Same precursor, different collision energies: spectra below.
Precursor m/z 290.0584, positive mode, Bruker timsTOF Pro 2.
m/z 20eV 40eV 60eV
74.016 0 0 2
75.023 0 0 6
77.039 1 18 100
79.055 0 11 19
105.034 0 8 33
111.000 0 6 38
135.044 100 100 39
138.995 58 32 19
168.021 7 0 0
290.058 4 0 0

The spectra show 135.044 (C8H7O2+) as the strongest signal at low energy, with 77.039 (C6H5+) taking its place at high energy.
{"adduct": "[M+H]+", "fragments": "138.995 C7H4ClO+, 135.044 C8H7O2+, 111.000 C6H4Cl+, 105.034 C7H5O+, 79.055 C6H7+, 77.039 C6H5+", "formula": "C15H12ClNO3", "smiles": "O=C(NCc1cccc2c1OCO2)c1ccccc1Cl"}
